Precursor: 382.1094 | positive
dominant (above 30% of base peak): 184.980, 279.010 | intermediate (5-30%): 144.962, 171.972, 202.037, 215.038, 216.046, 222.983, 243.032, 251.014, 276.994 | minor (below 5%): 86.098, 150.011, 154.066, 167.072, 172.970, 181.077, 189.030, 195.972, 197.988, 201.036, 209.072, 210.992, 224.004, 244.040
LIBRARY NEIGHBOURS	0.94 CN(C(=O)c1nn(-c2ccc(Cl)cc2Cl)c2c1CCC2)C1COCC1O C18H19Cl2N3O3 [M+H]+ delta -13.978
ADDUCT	[M+H]+
NEUTRAL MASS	381.1011
CANDIDATE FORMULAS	C16H19F4NO3S (-0.1 ppm), C18H21Cl2N3O2 (+2.7 ppm), C11H22F2NO9P (+5.5 ppm), C17H17F6NS (+9.3 ppm); 145 CHNOPSFCl formulas within 10 ppm
FORMULA	C18H21Cl2N3O2
FRAGMENTS	279.010 C13H9Cl2N2O+; 251.014 C12H9Cl2N2+; 222.983 C10H5Cl2N2+
SMILES	CCN(CC(C)O)C(=O)c1nn(-c2ccc(Cl)cc2Cl)c2c1CCC2
INSTRUMENT	Bruker timsTOF Pro 2
COLLISION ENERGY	60 eV
CCS	190.5
